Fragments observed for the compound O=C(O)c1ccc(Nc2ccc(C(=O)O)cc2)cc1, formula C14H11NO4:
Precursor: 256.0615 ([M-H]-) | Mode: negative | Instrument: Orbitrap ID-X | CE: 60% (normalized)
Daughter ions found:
m/z 92.0499 [8] <C6H6N-> | 166.0653 [39] | 168.0810 [100].
